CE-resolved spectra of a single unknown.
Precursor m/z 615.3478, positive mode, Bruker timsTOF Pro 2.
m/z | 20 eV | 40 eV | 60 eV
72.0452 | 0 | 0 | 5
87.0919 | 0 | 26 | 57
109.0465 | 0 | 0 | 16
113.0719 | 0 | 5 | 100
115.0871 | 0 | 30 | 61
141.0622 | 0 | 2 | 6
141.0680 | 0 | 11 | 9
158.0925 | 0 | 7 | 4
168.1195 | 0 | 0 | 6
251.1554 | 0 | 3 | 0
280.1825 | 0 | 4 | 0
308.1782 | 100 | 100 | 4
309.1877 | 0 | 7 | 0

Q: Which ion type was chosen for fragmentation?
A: [2M+H]+
Q: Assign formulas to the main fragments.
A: 115.0871 C5H11N2O+, 113.0719 C5H9N2O+, 87.0919 C4H11N2+
Q: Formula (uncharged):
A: C16H22FN3O2
Q: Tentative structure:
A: CC1CN(C(=O)NCC(C)(C)c2cccc(F)c2)CC(=O)N1
